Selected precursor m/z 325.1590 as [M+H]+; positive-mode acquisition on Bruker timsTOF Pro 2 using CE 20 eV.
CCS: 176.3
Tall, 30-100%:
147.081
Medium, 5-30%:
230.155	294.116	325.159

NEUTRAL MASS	324.1508
FORMULA	C16H24N2O3S
SMILES	CCCc1ccc(C(=O)N2CCCC(S(=O)(=O)NC)C2)cc1
NAME	N-methyl-1-(4-propylbenzoyl)piperidine-3-sulfonamide
